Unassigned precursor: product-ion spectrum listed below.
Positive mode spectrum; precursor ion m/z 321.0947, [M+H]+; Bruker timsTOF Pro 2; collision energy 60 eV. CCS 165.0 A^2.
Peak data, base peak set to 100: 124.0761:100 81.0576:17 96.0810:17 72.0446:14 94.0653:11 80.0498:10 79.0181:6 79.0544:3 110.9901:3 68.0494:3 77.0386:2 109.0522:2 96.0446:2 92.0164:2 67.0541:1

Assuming [M+H]+, what neutral mass results? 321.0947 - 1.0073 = 320.0874 Da.
80 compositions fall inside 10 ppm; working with C12H20N2O4S2 (+3.0 ppm; RDBE 4).
Product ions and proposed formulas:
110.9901 C5H3OS+, loss of C7H18N2O3S
81.0576 C5H7N+, loss of C7H14NO4S2
80.0498 C5H6N+, loss of C7H15NO4S2
79.0181 C5H3O+, loss of C7H18N2O3S2
72.0446 C3H6NO+, loss of C9H15NO3S2
68.0494 C4H6N+, loss of C8H15NO4S2
It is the C12H20N2O4S2 compound drawn as CCCNC(=O)CSCc1ccc(S(=O)(=O)N(C)C)o1.
